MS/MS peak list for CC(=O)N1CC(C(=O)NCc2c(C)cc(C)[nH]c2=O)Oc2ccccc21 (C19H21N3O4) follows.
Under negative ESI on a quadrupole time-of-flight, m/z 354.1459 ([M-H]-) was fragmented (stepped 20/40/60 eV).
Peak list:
big peaks [30-100%]: m/z 134.0614 [C8H8NO-] 177.0666 [C9H9N2O2-] 219.0776 [C11H11N2O3-]
mid-size peaks [5-30%]: m/z 108.0463 [C6H6NO-] 118.0298 [C7H4NO-] 131.0612 [C8H7N2-] 159.0563 [C9H7N2O-] 354.1458 [C19H20N3O4-]
small peaks [0-5%]: m/z 116.0505 [C8H6N-] 122.0624 [C7H8NO-] 133.0415 [C7H5N2O-] 149.0717 [C8H9N2O-]
CCS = 183.7
